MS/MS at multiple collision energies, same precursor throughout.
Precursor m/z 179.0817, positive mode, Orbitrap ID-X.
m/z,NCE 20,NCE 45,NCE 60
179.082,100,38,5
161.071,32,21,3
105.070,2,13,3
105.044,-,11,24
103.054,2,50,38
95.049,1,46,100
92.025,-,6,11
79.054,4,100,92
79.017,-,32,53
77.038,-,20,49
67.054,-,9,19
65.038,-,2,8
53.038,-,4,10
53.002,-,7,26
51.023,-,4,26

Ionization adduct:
[M+H]+
MS2 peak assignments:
161.071 C9H9N2O+, 105.044 C6H5N2+, 67.054 C5H7+, 53.038 C4H5+, 51.023 C4H3+
Top-ranked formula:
C9H10N2O2
Tentative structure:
O=C(O)c1cc2n(n1)CC1(CC1)C2
